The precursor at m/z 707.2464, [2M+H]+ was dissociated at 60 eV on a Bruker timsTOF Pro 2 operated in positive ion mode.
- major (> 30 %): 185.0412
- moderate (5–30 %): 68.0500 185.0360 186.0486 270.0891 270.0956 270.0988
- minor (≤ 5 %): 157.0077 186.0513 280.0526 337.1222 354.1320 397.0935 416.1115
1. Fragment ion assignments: 280.0526 C12H8F2N3O3+, 185.0412 C9H7F2O2+, 68.0500 C4H6N+
2. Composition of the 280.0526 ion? C12H8F2N3O3+
3. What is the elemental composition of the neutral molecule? C16H17F2N3O4
4. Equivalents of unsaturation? 9
5. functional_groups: amide, alcohol, benzene ring, pyrrolidine, aryl fluoride
6. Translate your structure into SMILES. CCOc1ccc(F)c(C(=O)N2CC(O)CC2c2nc(C)no2)c1F
